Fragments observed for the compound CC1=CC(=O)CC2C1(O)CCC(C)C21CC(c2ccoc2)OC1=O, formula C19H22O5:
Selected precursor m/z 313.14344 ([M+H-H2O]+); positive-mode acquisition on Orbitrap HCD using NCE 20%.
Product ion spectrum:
strong (>30%): 199.11202 [C14H15O+] 217.12280 [C14H17O2+]
medium (5-30%): 121.06461 [C8H9O+] 161.05968 [C10H9O2+] 179.07053 [C10H11O3+] 245.11765 [C15H17O3+] 267.13876 [C18H19O2+] 313.14517 [C19H21O4+]
